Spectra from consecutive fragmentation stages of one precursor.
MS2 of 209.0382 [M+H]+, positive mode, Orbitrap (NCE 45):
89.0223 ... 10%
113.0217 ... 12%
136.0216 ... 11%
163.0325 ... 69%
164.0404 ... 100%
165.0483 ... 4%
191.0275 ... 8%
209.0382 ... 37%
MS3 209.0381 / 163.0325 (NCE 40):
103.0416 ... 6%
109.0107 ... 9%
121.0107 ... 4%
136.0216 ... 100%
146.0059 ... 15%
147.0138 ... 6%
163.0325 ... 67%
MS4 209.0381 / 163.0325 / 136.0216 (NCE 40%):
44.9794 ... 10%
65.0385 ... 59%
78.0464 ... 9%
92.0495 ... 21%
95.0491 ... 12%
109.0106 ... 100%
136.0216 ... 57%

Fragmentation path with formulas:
C9H9N2O2S+, minus CH2O2 gives C8H7N2S+, minus CHN gives C7H6NS+
1. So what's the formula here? C9H8N2O2S
2. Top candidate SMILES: Nc1nc2ccc(CC(=O)O)cc2s1
